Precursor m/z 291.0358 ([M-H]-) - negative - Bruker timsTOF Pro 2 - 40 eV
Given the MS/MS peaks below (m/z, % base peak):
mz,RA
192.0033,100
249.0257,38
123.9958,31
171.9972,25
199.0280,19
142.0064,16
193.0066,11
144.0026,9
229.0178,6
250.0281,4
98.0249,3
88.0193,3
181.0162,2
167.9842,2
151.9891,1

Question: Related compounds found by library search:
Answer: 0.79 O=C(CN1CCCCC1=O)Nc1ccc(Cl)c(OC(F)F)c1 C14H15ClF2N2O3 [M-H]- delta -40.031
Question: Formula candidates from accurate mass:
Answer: C10H12O10 (+0.1 ppm), C8H14F2O7S (+0.8 ppm), C11H11ClF2N2O3 (+1.5 ppm); 65 CHNOPSFCl formulas within 10 ppm
Question: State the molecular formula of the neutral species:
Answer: C11H11ClF2N2O3
Question: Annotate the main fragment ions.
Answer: 249.0257 C9H8ClF2N2O2-; 192.0033 C7H5ClF2NO-; 123.9958 C6H3ClN-
Question: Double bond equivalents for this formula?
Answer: 6
Question: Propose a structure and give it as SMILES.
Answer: CC(=O)NCC(=O)Nc1ccc(Cl)c(OC(F)F)c1
